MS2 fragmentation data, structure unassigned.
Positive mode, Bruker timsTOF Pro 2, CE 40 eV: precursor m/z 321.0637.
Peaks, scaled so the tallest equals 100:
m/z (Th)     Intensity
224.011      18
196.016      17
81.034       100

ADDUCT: [M+H]+
FORMULA: C11H11F3N4O2S
SMILES: O=C(CSc1nncn1CC(F)(F)F)NCc1ccco1
